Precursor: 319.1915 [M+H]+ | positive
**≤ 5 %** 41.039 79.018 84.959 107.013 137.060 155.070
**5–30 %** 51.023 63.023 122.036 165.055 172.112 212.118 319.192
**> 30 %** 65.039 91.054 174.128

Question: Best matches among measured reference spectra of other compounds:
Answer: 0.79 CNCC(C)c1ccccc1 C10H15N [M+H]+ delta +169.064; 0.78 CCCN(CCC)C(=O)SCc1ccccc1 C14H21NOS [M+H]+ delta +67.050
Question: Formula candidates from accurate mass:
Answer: C12H23F5N4 (-0.2 ppm), C20H22N4 (-0.7 ppm), C19H26O4 (+3.5 ppm), C17H28F2OS (+4.2 ppm); 10 CHNOPSFCl formulas within 5 ppm
Question: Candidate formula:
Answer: C20H22N4
Question: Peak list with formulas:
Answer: 174.128 C12H16N+; 91.054 C7H7+; 65.039 C5H5+
Question: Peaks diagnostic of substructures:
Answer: 91.054 = benzyl/tropylium
Question: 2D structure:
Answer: c1ccc(CN2CCC(Nc3ncnc4ccccc34)CC2)cc1
Question: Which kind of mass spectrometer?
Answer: Orbitrap ID-X, MSn scans merged into one pseudo-MS2
Question: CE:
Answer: stepped or merged NCE 20/30/40/60
